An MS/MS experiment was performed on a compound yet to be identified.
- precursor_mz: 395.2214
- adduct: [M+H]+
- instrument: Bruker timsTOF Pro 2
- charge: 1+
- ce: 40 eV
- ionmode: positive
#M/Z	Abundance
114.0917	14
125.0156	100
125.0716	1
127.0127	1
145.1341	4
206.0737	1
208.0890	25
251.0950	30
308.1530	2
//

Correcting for [M+H]+, the parent compound comes out at 395.2214 - 1.0073 = 394.2141 Da.
Mass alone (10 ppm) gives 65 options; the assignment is C20H31ClN4O2, error +1.4 ppm, RDBE 7.
Fragment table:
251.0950 C13H16ClN2O+, loss of C7H16N2O
208.0890 C12H15ClN+, loss of C8H17N3O2
145.1341 C7H17N2O+, loss of C13H15ClN2O
125.0156 C7H6Cl+, loss of C13H26N4O2; chlorobenzyl
114.0917 C6H12NO+, loss of C14H20ClN3O
Spectrum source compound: CN(CCN1CCOCC1)C(=O)NC1CCN(Cc2ccc(Cl)cc2)CC1, C20H31ClN4O2.
